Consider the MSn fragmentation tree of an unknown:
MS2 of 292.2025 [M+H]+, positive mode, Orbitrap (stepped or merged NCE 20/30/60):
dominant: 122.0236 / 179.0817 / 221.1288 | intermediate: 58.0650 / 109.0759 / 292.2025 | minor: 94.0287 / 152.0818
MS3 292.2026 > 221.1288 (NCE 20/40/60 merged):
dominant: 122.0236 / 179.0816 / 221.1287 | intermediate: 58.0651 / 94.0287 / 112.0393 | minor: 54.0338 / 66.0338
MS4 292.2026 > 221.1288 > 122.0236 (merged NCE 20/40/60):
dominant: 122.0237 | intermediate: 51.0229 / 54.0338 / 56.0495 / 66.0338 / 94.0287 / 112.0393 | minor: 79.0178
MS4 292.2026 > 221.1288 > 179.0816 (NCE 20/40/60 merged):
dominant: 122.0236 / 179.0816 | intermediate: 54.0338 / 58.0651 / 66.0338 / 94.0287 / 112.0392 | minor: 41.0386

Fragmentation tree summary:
C16H26N3O2+ -(C4H9N)-> C12H17N2O2+ -(C6H13N)-> C6H4NO2+
C16H26N3O2+ -(C4H9N)-> C12H17N2O2+ -(C3H6)-> C9H11N2O2+
Deduce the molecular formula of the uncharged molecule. C16H25N3O2. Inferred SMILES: CC(C)Oc1ccc(C(=O)NCC(C)N(C)C2CC2)cn1.
